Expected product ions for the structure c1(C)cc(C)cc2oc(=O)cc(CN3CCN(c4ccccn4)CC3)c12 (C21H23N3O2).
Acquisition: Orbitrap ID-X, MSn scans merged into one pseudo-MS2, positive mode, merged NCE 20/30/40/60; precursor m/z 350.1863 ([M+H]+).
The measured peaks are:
Tall (30-100%): 350.186 [C21H24N3O2+]	121.076 [C7H9N2+]	78.034 [C5H4N+]
Medium (5-30%): 230.118 [C14H16NO2+]	159.080 [C11H11O+]	147.092 [C9H11N2+]	96.044	51.023 [C4H3+]
